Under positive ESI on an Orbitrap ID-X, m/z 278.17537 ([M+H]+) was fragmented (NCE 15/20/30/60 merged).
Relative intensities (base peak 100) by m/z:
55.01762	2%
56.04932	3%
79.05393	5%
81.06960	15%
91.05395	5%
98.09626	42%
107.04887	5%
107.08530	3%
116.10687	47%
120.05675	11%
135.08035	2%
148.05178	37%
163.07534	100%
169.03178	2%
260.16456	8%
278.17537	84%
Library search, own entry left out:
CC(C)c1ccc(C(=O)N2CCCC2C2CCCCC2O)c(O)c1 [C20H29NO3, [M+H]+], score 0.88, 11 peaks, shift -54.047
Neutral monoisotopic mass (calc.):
277.1678
Which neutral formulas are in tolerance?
C16H23NO3 (+1.1 ppm), C13H24FNO4 (-3.0 ppm), C11H24ClN5O (+4.2 ppm), C10H24N5O2P (+4.8 ppm); 6 CHNOPSFCl formulas within 5 ppm
Elemental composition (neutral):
C16H23NO3
Precursor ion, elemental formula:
C16H24NO3+
Resolved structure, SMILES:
CC(C)c1ccc(C(=O)NC2CCCCC2O)c(O)c1
